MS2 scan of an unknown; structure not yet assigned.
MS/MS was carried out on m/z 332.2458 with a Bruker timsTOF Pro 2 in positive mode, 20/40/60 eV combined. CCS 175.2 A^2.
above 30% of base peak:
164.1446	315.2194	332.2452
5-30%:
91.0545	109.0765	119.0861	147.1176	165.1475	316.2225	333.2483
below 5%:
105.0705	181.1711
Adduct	[M+H]+
Formula	C18H29N5O
Smiles	C1C2CC3CC(C2)C(N)(CNC(=O)NCCc2cnn(C)c2)C1C3
